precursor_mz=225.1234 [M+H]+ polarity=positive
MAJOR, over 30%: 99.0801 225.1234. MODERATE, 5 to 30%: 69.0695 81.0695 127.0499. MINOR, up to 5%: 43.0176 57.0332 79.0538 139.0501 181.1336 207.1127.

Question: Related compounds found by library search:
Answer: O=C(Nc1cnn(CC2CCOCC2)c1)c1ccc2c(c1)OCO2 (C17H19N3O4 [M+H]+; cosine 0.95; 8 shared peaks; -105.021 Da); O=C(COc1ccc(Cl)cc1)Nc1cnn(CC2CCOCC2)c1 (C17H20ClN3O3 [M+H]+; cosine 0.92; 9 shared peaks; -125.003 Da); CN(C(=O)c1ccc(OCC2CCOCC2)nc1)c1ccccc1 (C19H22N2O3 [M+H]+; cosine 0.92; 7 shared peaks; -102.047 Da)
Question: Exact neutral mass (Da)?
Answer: 224.1161
Question: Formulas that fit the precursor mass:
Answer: C11H16N2O3 (+0.1 ppm), C9H18F2N2S (+1.1 ppm), C6H17ClN6O (+4.0 ppm); 4 CHNOPSFCl formulas within 5 ppm
Question: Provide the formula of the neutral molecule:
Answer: C11H16N2O3
Question: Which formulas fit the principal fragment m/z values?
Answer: 207.1127 C11H15N2O2+, 127.0499 C5H7N2O2+, 99.0801 C6H11O+, 81.0695 C6H9+, 69.0695 C5H9+, 57.0332 C3H5O+, 43.0176 C2H3O+
Question: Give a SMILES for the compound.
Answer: Cc1c(C(=O)O)cnn1CC1CCOCC1
Question: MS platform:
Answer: Orbitrap ID-X
Question: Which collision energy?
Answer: NCE 20
